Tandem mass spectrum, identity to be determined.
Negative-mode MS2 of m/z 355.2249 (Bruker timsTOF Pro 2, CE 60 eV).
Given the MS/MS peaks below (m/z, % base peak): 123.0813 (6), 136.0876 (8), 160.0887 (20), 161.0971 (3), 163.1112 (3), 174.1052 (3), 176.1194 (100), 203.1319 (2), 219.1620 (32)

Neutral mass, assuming [M-H]-: 355.2249 + 1.0073 = 356.2322 Da.
28 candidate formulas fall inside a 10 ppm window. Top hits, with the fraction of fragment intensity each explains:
C19H28N6O -0.8 ppm, 100%
C18H32N2O5 +3.0 ppm, 100%
C16H29FN6O2 -4.0 ppm, 100%
C17H33N4O2P -5.4 ppm, 100%
C19H33FN2OS +6.8 ppm, 100%
Candidates C19H28N6O and C18H32N2O5 explain the spectrum equally; C19H28N6O is correct (-0.8 ppm, RDBE 9).
Identify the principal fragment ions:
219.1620 C12H19N4-, loss of C7H8N2O
176.1194 C10H14N3-, loss of C9H13N3O
174.1052 C10H12N3-, loss of C9H15N3O
160.0887 C9H10N3-, loss of C10H17N3O
136.0876 C7H10N3-, loss of C12H17N3O
123.0813 C8H11O-, loss of C11H16N6
Putative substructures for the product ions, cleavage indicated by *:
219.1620 *N1CC(c2nc(C(C)C)n[nH]2)C(C2CC2)C1
176.1194 *C(c1nc(C(C)C)n[nH]1)C(*)C1CC1
174.1052 *C(c1nc(C(C)C)n[nH]1)C(*)C1CC1
136.0876 *CC(*)c1nc(C(C)C)n[nH]1
Annotation: C1CC1C1CN(C(=O)Cn2nc(C)cc2C)CC1c1nc(C(C)C)n[nH]1, C19H28N6O
